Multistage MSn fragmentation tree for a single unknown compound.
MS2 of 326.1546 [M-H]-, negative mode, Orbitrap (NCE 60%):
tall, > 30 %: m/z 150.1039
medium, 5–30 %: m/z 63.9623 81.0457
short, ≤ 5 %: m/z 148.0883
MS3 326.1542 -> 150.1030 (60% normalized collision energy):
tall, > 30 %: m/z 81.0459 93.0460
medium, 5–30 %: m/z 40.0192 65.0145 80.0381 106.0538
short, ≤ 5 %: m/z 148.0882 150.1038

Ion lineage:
C15H24N3O3S- -(C7H12O3S)-> C8H12N3-
Molecular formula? C15H25N3O3S. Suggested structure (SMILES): n1ccc(C2CCCN(S(=O)(=O)CCC3CCCOC3)C2)[nH]1.
